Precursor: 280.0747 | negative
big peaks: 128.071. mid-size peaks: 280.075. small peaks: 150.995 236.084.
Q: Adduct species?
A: [M-H]-
Q: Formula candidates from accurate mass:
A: C14H16ClNO3 (+0.4 ppm), C7H16ClN7OS (-2.1 ppm), C12H12FN3O4 (+2.8 ppm), C9H17Cl2N5O (+3.4 ppm); 16 CHNOPSFCl formulas within 5 ppm
Q: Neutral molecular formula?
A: C14H16ClNO3
Q: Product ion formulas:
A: 128.071 C6H10NO2-
Q: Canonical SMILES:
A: O=C(O)CN(CC1CC1)C(=O)Cc1ccc(Cl)cc1
Q: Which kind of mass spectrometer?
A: Orbitrap ID-X
Q: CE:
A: merged NCE 15/20/60
